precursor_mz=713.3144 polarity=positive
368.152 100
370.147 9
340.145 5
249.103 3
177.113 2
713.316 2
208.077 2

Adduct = [2M+Na]+
Formula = C17H23N5OS
Fragments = 368.152 C17H23N5NaOS+
Smiles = CC1CCCCC1NC(=O)CSCc1nnnn1-c1ccccc1
Instrument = Bruker timsTOF Pro 2
Collision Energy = stepped 20/40/60 eV
Ccs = 276.0
